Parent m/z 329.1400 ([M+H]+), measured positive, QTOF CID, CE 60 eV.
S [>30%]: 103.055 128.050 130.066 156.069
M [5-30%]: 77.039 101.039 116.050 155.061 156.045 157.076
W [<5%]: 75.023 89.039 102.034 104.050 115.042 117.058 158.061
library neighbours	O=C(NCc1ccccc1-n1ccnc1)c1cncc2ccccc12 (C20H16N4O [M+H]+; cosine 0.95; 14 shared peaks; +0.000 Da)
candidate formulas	C20H16N4O (+1.0 ppm), C16H24O5S (-5.2 ppm), C12H17FN6O4 (+9.7 ppm); 52 CHNOPSFCl formulas within 10 ppm
formula	C20H16N4O
fragments	157.076 C10H9N2+, 156.069 C10H8N2+, 130.066 C9H8N+, 128.050 C9H6N+, 77.039 C6H5+
smiles	O=C(NCc1ccccc1-n1ccnc1)c1cccc2ncccc12
name	N-{[2-(1H-imidazol-1-yl)phenyl]methyl}quinoline-5-carboxamide
